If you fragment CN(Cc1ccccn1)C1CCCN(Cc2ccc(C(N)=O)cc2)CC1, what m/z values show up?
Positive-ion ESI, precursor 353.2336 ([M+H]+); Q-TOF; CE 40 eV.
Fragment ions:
96.081[8] C6H10N+;106.065[20] C7H8N+;134.061[92] C8H8NO+;177.103[17] C10H13N2O+;
203.119[3] C12H15N2O+;214.124[2] C14H16NO+;231.150[100] C14H19N2O+
